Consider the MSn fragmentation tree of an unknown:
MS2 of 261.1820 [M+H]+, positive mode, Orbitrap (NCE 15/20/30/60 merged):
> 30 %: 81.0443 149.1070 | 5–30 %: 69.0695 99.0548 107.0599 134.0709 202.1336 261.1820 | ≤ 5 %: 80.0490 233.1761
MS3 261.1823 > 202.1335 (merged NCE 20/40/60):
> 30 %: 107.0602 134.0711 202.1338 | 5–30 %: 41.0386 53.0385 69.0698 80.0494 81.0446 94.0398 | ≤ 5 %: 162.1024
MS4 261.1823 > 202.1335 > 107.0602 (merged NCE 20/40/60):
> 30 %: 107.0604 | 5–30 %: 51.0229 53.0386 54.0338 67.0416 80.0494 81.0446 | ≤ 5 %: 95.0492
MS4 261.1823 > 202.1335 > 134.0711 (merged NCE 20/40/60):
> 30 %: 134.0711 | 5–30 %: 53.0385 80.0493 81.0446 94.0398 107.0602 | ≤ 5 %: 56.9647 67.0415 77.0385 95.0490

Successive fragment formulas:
C13H21N6+ -(CH5N3)-> C12H16N3+ -(C6H9N)-> C6H7N2+
{"formula": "C13H20N6", "smiles": "CNCc1cn(Cc2ccn(C3CCCC3)n2)nn1"}
